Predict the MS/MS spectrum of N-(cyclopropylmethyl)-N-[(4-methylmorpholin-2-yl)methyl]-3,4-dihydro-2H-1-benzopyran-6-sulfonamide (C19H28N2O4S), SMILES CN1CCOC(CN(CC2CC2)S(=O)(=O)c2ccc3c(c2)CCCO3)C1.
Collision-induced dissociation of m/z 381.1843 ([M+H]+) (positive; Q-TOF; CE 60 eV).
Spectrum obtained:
abundant, 30-100% at m/z 105.0707 / 133.0656 / 149.0607 / 103.0550.
less abundant, 5-30% at m/z 79.0546 / 105.0342 / 77.0391 / 161.0722 / 100.0763 / 82.0654 / 197.0275 / 114.0921 / 115.0542 / 112.0767 / 107.0494 / 96.0814.
low abundance, 0-5% at m/z 121.0654.
